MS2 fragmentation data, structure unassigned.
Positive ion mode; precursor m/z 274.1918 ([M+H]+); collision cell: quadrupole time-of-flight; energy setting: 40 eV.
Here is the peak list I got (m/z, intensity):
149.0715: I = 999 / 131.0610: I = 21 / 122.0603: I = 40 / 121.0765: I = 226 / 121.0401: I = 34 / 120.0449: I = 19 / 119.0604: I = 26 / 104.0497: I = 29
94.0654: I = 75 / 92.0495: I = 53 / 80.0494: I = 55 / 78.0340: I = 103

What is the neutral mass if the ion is [M+H]+? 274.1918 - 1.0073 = 273.1845 Da.
10 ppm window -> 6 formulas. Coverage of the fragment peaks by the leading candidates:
C16H23N3O +1.5 ppm, 100%
C13H24FN3O2 -2.7 ppm, 8%
C14H28NO2P -4.5 ppm, 8%
C11H23F4N3 +6.3 ppm, 0%
C9H20FN9 +7.2 ppm, 30%
C16H23N3O is favoured by the fragmentation data (+1.5 ppm; RDBE 7).
Peak-by-peak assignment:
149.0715 C8H9N2O+, loss of C8H15N
122.0603 C7H8NO+, loss of C9H16N2
121.0765 C7H9N2+, loss of C9H15NO
94.0654 C6H8N+, loss of C10H16N2O
92.0495 C6H6N+, loss of C10H18N2O
80.0494 C5H6N+, loss of C11H18N2O
78.0340 C5H4N+, loss of C11H20N2O
Fragment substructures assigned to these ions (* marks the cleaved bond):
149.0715 *C(=O)c1cccnc1N(C)C
121.0765 *c1cccnc1N(C)C
80.0494 *c1cccnc1*
78.0340 *c1cccnc1*
Confirmed: c1ccc(C(=O)N2CC3CCCCC3C2)c(N(C)C)n1 (C16H23N3O).
